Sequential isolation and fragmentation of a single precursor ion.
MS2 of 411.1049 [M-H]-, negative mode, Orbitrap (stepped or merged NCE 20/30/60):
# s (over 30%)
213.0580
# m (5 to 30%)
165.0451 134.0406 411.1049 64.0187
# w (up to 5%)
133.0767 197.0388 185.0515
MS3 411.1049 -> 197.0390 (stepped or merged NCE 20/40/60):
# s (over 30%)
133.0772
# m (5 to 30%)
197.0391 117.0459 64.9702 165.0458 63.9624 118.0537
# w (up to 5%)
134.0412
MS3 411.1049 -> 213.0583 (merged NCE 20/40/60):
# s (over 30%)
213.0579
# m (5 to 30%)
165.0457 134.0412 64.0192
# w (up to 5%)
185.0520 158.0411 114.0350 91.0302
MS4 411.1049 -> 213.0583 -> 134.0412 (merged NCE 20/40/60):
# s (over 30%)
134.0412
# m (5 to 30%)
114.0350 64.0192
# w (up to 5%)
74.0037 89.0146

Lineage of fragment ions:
C19H16FN6O2S- -(C11H7FN4)-> C8H9N2O2S-
C19H16FN6O2S- -(C8H10N2O2S)-> C11H6FN4-
FORMULA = C19H17FN6O2S
SMILES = CNS(=O)(=O)c1ccc(CNc2ccc3nnc(-c4ccccc4F)n3n2)cc1
